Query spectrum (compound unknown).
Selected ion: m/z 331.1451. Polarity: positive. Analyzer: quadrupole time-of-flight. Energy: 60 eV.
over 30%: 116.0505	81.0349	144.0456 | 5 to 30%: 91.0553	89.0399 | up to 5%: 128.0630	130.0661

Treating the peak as [M+H]+ leaves a neutral of 331.1451 - 1.0073 = 330.1378 Da.
58 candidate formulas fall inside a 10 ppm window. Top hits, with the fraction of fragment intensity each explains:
C18H19FN2O3 -0.4 ppm, 100%
C8H17F3N8O3 +0.8 ppm, 100%
C14H18N8S +0.9 ppm, 100%
C21H18N2O2 +3.0 ppm, 100%
Peak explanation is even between C21H18N2O2 and C14H18N8S. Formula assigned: C21H18N2O2 (+3.0 ppm, RDBE 14).
Product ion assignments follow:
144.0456 C9H6NO+, loss of C12H13NO
116.0505 C8H6N+, loss of C13H13NO2
91.0553 C7H7+, loss of C14H12N2O2; benzyl/tropylium
89.0399 C7H5+, loss of C14H14N2O2
81.0349 C5H5O+, loss of C16H14N2O
Identity: N-benzyl-N-[(furan-2-yl)methyl]-1H-indole-6-carboxamide, C21H18N2O2, structure O=C(c1ccc2cc[nH]c2c1)N(Cc1ccccc1)Cc1ccco1.
